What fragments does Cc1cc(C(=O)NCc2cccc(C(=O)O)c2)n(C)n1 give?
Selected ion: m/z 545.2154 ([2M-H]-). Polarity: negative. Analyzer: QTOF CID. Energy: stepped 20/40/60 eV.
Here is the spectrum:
+ (≤ 5 %): [95.0624 [C5H7N2-]]
++ (5–30 %): [104.0513 [C7H6N-], 138.0667 [C6H8N3O-], 228.1129 [C13H14N3O-]]
+++ (> 30 %): [272.1050 [C14H14N3O3-]]
Collision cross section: 231.4
